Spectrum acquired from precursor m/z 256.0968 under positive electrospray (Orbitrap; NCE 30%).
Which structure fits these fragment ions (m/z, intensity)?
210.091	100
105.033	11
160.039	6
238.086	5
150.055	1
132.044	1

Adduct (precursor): [M+H]+. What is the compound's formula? C15H13NO3. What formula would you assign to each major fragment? 238.086 C15H12NO2+; 210.091 C14H12NO+; 160.039 C9H6NO2+; 105.033 C7H5O+. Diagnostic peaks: 105.033 = benzoyl. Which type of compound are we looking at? Benzophenones. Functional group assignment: carboxylic acid, ketone, aniline nitrogen, benzene ring. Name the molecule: Amfenac. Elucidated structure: Nc1c(CC(=O)O)cccc1C(=O)c1ccccc1.
